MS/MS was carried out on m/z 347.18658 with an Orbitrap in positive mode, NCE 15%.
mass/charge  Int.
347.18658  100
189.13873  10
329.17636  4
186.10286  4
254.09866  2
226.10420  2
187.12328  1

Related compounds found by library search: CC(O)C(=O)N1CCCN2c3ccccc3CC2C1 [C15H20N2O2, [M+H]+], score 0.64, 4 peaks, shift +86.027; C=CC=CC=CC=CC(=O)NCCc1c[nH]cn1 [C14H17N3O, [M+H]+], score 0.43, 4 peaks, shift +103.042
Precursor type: [M+H]+
Suggest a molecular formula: C21H22N4O
Which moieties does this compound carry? amide; aniline nitrogen; benzene ring; pyrrolidine; pyrazole
SMILES: O=C(Cc1ccc2[nH]ncc2c1)N1CC2CN(c3ccccc3)CC2C1
